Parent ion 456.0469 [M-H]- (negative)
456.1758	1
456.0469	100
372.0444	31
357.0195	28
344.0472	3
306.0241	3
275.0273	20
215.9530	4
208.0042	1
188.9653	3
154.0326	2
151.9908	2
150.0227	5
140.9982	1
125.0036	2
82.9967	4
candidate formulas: C18H20ClN3O5S2 (+1.9 ppm), C16H8F5N7O4 (-3.5 ppm), C20H14F2N5O2PS (-7.0 ppm); 359 CHNOPSFCl formulas within 10 ppm
formula: C18H20ClN3O5S2
fragments: 357.0195 C13H12ClN3O5S-, 150.0227 C4H8NO3S-, 82.9967 C4H3S-
rdbe: 10
name: N-[4-chloro-3-(morpholine-4-sulfonyl)phenyl]-2-[N-methyl-1-(thiophen-2-yl)formamido]acetamide
smiles: CN(CC(=O)Nc1ccc(Cl)c(S(=O)(=O)N2CCOCC2)c1)C(=O)c1cccs1
instrument: Bruker timsTOF Pro 2
collision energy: stepped 20/40/60 eV
ccs: 204.0
